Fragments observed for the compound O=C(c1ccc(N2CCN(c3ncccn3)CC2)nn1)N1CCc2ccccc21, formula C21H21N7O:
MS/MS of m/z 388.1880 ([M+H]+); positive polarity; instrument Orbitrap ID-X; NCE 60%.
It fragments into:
95.0599 (4); 96.0551 (10) <C4H6N3+>; 97.0392 (10); 106.0395 (5) <C5H4N3+>; 108.0552 (4) <C5H6N3+>; 118.0647 (8) <C8H8N+>; 119.0600 (4) <C7H7N2+>; 120.0552 (6) <C6H6N3+>; 122.0708 (29) <C6H8N3+>; 133.0631 (10) <C7H7N3+>; 146.0595 (12) <C9H8NO+>; 146.0712 (6) <C8H8N3+>; 148.0865 (100) <C8H10N3+>; 199.0977 (4) <C11H11N4+>; 241.1084 (15) <C13H13N4O+>
